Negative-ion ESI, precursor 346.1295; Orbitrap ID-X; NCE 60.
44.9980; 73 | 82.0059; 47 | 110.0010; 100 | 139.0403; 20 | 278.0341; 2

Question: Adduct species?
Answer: [M+HCOO]-
Question: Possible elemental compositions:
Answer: C17H19NO4 (-0.4 ppm), C10H16F5N5 (-4.3 ppm), C18H15N5 (-4.8 ppm); 17 CHNOPSFCl formulas within 5 ppm
Question: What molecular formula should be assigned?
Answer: C17H19NO4
Question: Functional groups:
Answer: amide, benzene ring
Question: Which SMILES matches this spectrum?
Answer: CCOc1coc(C(=O)NCCCc2ccccc2)cc1=O
